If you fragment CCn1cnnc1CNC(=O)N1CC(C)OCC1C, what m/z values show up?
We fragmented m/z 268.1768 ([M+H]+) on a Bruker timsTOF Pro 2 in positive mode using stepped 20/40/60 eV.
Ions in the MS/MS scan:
m/e,Int. %,Annotation
82.0402,14,C3H4N3+
84.0444,3,C4H6NO+
110.0715,42,C5H8N3+
116.1073,23,C6H14NO+
153.0777,100,C6H9N4O+
Collision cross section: 165.7
